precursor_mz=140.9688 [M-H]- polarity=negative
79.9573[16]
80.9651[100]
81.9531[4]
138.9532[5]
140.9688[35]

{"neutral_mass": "141.9758", "formula": "C2H6O3S2", "class": "Organic sulfonic acids and derivatives / Organosulfonic acids and derivatives", "smiles": "O=S(=O)(O)CCS", "name": "2-Mercaptoethanesulfonic acid", "instrument": "Orbitrap ID-X", "collision_energy": "NCE 20"}
